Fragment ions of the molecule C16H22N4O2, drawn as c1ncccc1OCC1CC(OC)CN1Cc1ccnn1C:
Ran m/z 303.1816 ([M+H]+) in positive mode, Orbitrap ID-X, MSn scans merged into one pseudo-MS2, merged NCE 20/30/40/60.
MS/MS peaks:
{"peakList": [[50.0152, 9, "C4H2+"], [51.0230, 11, "C4H3+"], [52.0308, 20, "C4H4+"], [55.0416, 6, "C3H5N+"], [95.0603, 100, "C5H7N2+"], [176.1183, 7, "C10H14N3+"], [190.0975, 33, "C10H12N3O+"], [208.1445, 18, "C11H18N3O+"]]}
